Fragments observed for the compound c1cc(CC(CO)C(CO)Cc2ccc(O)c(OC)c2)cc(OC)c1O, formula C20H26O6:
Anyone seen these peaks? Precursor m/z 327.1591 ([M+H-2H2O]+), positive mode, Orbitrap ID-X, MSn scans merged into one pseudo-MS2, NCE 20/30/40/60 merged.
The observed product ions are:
137.0596 100 C8H9O2+
94.0412 65 C6H6O+
163.0753 55 C10H11O2+
103.0540 55 C8H7+
66.0462 39 C5H6+
122.0360 36 C7H6O2+
133.0649 28 C9H9O+
131.0489 22 C9H7O+
135.0802 19 C9H11O+
295.1322 17 C19H19O3+
77.0384 17 C6H5+
327.1591 17 C20H23O4+
151.0749 15 C9H11O2+
65.0385 15 C5H5+
91.0541 11 C7H7+
